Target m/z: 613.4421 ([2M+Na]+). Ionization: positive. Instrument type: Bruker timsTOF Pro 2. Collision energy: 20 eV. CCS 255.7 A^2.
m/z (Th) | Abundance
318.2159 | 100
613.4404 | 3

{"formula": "C16H29N3O2", "fragments": "318.2159 C16H29N3NaO2+"}
